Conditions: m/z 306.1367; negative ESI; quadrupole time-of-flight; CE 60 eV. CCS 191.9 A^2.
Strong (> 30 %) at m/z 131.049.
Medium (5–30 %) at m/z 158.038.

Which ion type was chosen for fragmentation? [M-H]-. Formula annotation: C17H17N5O. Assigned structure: O=C(Nc1ccc2nc[nH]c2c1)c1ccc(NCC2CC2)nc1.
